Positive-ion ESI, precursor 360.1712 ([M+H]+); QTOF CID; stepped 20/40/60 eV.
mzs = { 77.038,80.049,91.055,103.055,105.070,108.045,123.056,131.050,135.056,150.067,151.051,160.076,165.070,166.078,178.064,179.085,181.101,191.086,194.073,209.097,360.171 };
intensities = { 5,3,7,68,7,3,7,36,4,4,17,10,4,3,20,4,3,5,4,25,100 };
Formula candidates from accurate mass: C22H21N3O2 (+1.5 ppm), C16H26ClN3O4 (+7.6 ppm), C10H18F5N9 (+9.4 ppm); 66 CHNOPSFCl formulas within 10 ppm. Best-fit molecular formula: C22H21N3O2. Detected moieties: amide; benzene ring; pyrimidine. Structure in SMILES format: O=C(c1ccccc1CCc1ccccc1)N1CCc2nc[nH]c(=O)c2C1.
